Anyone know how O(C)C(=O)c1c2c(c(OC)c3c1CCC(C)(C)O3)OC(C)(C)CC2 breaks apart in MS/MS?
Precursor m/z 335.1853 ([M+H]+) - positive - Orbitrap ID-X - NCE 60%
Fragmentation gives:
69.070	88
159.080	20
187.075	20
197.044	39
217.050	100
231.065	18
232.073	90
247.097	77
